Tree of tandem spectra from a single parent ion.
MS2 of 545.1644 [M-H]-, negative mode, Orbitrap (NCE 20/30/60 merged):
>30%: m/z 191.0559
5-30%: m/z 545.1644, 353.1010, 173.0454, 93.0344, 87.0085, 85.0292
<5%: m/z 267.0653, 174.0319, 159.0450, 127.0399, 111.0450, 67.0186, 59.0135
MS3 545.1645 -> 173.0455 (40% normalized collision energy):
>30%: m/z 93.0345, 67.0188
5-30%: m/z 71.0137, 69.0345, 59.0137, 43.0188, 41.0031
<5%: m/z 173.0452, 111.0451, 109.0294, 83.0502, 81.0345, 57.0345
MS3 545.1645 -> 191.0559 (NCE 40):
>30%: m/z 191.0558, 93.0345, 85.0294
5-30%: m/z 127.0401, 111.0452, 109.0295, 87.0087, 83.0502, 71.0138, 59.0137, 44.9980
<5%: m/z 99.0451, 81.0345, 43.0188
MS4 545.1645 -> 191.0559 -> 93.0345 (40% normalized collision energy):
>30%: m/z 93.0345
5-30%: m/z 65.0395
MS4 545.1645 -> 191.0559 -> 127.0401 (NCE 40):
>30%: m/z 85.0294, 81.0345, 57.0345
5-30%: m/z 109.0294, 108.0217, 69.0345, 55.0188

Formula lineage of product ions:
C27H29O12- -(C20H20O7)-> C7H9O5-
C27H29O12- -(C20H18O6)-> C7H11O6- -(CH6O5)-> C6H5O-
C27H29O12- -(C20H18O6)-> C7H11O6- -(CH4O3)-> C6H7O3-
formula	C27H30O12
class	2-arylbenzofuran flavonoids
smiles	c1(C=CC(=O)OC2CC(O)(C(=O)O)CC(O)C2O)cc(OC)c2c(c1)C(CO)C(c1ccc(O)c(OC)c1)O2
